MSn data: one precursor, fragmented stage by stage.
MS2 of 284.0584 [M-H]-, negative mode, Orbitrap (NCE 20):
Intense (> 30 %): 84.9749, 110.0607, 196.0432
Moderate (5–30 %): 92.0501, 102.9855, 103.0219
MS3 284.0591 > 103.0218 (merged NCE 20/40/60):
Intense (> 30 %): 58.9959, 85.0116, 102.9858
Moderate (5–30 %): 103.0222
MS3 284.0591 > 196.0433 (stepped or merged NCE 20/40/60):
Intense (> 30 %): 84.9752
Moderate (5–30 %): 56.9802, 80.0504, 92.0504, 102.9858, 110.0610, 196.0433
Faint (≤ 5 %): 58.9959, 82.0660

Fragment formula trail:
C12H14NO5S- -(C8H7NO4)-> C4H7OS-
C12H14NO5S- -(C3H4O3)-> C9H10NO2S-
What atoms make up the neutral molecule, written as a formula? C12H15NO5S. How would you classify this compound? Organic acids and derivatives > Carboxylic acids and derivatives > Amino acids, peptides, and analogues. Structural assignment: CC(O)C1C(=O)N2C(C(=O)O)=C(C3CCCO3)SC12. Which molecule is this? faropenem.
